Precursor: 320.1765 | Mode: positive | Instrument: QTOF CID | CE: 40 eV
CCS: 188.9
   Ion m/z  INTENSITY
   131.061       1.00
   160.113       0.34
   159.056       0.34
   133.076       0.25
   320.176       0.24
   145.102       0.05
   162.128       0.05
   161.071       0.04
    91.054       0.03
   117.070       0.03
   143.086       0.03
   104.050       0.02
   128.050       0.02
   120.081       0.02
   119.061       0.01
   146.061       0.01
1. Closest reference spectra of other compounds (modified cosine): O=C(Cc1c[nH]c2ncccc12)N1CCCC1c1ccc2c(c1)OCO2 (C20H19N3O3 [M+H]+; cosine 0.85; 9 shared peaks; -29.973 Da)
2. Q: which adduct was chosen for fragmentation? [M+H]+
3. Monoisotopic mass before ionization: 319.1685
4. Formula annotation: C20H21N3O
5. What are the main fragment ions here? 160.113 C11H14N+; 159.056 C9H7N2O+; 131.061 C8H7N2+
6. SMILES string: CC1CC(c2ccccc2)CN1C(=O)Cc1c[nH]c2ncccc12
7. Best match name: 1-(2-methyl-4-phenylpyrrolidin-1-yl)-2-{1H-pyrrolo[2,3-b]pyridin-3-yl}ethan-1-one
